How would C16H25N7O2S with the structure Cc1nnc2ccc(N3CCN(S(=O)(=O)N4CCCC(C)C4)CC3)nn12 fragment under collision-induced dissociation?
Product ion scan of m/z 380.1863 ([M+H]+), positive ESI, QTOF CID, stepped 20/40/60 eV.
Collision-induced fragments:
large (> 30 %): [380.187 [C16H26N7O2S+]]
medium (5–30 %): [135.069,162.079 [C7H8N5+],176.094 [C8H10N5+],189.095,190.108 [C9H12N5+],217.120 [C10H13N6+]]
small (≤ 5 %): [163.085]
CCS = 188.2
